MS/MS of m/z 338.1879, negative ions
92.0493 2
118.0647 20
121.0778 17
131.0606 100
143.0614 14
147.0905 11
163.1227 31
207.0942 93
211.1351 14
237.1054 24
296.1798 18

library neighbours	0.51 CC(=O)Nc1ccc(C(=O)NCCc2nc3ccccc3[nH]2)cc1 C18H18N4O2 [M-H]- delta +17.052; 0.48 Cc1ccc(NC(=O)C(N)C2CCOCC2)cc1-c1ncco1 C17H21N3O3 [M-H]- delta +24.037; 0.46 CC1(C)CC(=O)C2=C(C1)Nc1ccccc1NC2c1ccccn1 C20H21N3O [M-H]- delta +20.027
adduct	[M-H]-
formula	C20H25N3O2
precursor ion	C20H24N3O2-
fragments	237.1054 C15H13N2O-; 207.0942 C14H11N2-; 163.1227 C10H15N2-; 131.0606 C8H7N2-; 118.0647 C8H8N-
smiles	CC(=O)Nc1ccc(C)cc1NCC(=O)N(c1ccccc1)C(C)C
name	2-[(2-acetamido-5-methylphenyl)amino]-N-phenyl-N-(propan-2-yl)acetamide
instrument	Bruker timsTOF Pro 2
collision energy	40 eV
ccs	182.0
